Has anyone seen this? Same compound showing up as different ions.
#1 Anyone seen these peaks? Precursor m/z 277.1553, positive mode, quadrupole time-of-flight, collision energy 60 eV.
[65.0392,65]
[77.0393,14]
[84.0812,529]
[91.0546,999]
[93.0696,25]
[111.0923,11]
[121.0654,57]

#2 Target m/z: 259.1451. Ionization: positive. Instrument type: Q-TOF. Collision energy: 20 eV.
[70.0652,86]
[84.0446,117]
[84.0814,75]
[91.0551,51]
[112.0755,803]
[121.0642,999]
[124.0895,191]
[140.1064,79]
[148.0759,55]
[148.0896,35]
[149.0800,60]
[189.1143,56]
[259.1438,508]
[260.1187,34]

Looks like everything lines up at 276.1480 from 277.1553 as [M+H]+; 276.1484 from 259.1451 as [M+H-H2O]+ neutral.
FORMULA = C15H20N2O3
FRAGMENTS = from the [M+H]+ precursor, 121.0654 C8H9O+; 91.0546 C7H7+; 84.0812 C5H10N+; 65.0392 C5H5+
SMILES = c1cccc(OC)c1CC(=O)NC1CCCCNC1=O
